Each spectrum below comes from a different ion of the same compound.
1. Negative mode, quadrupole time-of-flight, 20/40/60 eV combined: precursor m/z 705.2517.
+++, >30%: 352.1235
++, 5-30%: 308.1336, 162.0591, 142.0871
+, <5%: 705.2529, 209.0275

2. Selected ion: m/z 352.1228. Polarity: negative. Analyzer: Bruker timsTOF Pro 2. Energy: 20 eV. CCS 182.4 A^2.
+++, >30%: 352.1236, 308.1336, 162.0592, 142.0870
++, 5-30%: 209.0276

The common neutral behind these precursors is 353.1295 from 705.2517 as [2M-H]-, 353.1301 from 352.1228 as [M-H]-.
Anyone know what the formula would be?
C17H23NO5S
Identify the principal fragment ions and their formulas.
from the [M-H]- precursor, 308.1336 C16H22NO3S-, 209.0276 C10H9O3S-, 162.0592 C6H12NO2S-, 142.0870 C7H12NO2-
SMILES:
O=C(O)CC1CCCCN1S(=O)(=O)CCc1ccc2c(c1)CCO2
